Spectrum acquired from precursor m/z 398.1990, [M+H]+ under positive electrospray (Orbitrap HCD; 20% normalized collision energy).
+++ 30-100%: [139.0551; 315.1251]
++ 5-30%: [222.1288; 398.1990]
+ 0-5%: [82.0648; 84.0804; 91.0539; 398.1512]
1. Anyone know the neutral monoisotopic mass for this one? 397.1914
2. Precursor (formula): C21H25FN5O2+
3. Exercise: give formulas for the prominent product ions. 222.1288 C13H17FNO+; 139.0551 C8H8FO+; 82.0648 C5H8N+
4. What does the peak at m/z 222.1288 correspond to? C13H17FNO+
5. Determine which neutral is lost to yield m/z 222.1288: C8H8N4O
6. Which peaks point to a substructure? 91.0539 = benzyl/tropylium; 84.0804 = tetrahydropyridinium (piperidine type)
7. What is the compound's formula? C21H24FN5O2
8. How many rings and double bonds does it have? 12
9. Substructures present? methoxy; tertiary amine; benzene ring; piperidine; pyrazole; pyrimidine; aryl fluoride
10. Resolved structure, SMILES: COc1ccc(CN2CCC(Oc3ncc(-c4cnn(C)c4)cn3)CC2)cc1F
